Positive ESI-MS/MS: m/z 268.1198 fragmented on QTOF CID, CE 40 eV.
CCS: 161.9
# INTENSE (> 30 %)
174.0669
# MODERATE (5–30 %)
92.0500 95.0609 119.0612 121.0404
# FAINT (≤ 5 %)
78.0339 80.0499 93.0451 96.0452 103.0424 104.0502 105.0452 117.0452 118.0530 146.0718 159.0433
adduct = [M+H]+
neutral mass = 267.1120
candidate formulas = C11H22FNOS2 (-0.6 ppm), C14H13N5O (+1.9 ppm), C10H18FNO6 (+2.7 ppm), C10H21NO5S (-5.7 ppm); 15 CHNOPSFCl formulas within 10 ppm
formula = C14H13N5O
fragments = 174.0669 C9H8N3O+, 146.0718 C8H8N3+, 121.0404 C6H5N2O+, 105.0452 C6H5N2+, 95.0609 C5H7N2+
groups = amide, pyridine, pyrazole
name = 1-methyl-N-(pyridin-3-yl)-5-(1H-pyrrol-1-yl)-1H-pyrazole-4-carboxamide
smiles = c1ncccc1NC(=O)c1cnn(C)c1-n1cccc1
